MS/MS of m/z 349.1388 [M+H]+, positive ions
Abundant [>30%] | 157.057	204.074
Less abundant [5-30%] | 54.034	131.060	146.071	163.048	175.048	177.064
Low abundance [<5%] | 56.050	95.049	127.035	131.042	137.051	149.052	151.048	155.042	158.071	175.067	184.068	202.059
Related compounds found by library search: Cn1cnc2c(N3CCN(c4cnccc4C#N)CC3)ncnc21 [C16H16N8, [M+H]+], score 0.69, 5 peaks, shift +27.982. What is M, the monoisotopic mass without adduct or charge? 348.1310. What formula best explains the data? C16H15F3N6. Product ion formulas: 204.074 C8H9F3N3+, 177.064 C7H8F3N2+, 157.057 C7H7F2N2+, 146.071 C8H8N3+, 54.034 C3H4N+. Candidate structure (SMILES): FC(F)(F)c1cc2n(n1)CCN(Cc1nncn1-c1ccccc1)C2. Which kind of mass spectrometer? Orbitrap ID-X. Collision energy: NCE 60.
